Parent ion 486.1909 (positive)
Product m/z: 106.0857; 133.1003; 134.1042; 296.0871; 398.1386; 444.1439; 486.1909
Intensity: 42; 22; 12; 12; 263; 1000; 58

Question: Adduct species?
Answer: [M+H]+
Question: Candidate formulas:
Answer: C29H27NO6 (-0.4 ppm), C27H26F3NO4 (+4.6 ppm), C18H34F2N5O2PS2 (-4.8 ppm); 132 CHNOPSFCl formulas within 5 ppm
Question: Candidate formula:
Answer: C29H27NO6
Question: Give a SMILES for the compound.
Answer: CC(C)OC(=O)C(Cc1ccccc1)NC(=O)COc1ccc2c(-c3ccccc3)cc(=O)oc2c1
Question: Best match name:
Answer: EiM07-30168
Question: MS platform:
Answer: Orbitrap ID-X
Question: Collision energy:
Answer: 15% (normalized)
